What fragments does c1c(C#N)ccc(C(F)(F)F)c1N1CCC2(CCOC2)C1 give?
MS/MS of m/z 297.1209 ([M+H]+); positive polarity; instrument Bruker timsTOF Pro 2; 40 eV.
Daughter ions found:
199.0484   12 "C9H6F3N2+", 179.0423   100, 159.0358   17 "C9H4FN2+", 152.0311   20 "C8H4F2N+"
Ion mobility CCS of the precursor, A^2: 164.0
